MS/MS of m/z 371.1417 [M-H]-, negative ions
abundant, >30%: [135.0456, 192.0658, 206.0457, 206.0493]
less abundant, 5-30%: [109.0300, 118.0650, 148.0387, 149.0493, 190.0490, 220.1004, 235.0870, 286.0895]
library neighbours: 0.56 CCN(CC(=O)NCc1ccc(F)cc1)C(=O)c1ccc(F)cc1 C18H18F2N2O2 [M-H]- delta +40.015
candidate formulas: C11H23F2N6O4P (+0.9 ppm), C20H21FN2O4 (+1.2 ppm), C17H22F2N2O5 (-1.9 ppm), C10H19F3N8O4 (+2.3 ppm); 98 CHNOPSFCl formulas within 10 ppm
formula: C20H21FN2O4
fragments: 206.0493 C10H7FN2O2-, 192.0658 C10H10NO3-, 190.0490 C10H8NO3-, 135.0456 C8H7O2-, 109.0300 C6H5O2-
smiles: CCN(CC(=O)NCc1ccc(F)cc1)C(=O)c1ccc2c(c1)OCCO2
instrument: Bruker timsTOF Pro 2
collision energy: 40 eV
ccs: 193.0
